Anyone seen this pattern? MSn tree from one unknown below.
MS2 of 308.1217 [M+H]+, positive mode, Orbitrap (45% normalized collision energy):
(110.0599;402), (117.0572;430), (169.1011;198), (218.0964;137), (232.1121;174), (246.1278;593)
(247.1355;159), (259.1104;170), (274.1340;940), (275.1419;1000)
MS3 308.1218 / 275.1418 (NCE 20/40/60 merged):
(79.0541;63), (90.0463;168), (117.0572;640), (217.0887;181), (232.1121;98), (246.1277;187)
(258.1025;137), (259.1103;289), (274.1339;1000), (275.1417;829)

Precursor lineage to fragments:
C18H18N3S+, minus HS gives C18H17N3+
{"formula": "C18H17N3S", "smiles": "CCc1ccc(-c2ccc(SCc3ccccn3)nn2)cc1"}
